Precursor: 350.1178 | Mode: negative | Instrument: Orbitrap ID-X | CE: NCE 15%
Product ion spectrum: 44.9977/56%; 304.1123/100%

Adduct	[M+HCOO]-
Neutral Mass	305.1198
Fragments	304.1123 C15H18N3O2S-
Neutral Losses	CH2O2 (formic acid from the adduct) to 304.1123
Formula	C15H19N3O2S
Smiles	O=C(Cc1cccs1)Nc1cnn(CC2CCOCC2)c1
